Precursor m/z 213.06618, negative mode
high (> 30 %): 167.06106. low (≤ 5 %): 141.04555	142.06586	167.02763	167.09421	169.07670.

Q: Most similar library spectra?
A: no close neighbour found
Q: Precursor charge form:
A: [M-H]-
Q: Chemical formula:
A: C12H10N2O2
Q: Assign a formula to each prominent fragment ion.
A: 167.06106 C11H7N2-
Q: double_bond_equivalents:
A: 9
Q: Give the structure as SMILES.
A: Nc1c(C(=O)O)ccnc1-c1ccccc1
Q: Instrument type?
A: Orbitrap ID-X
Q: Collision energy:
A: NCE 60
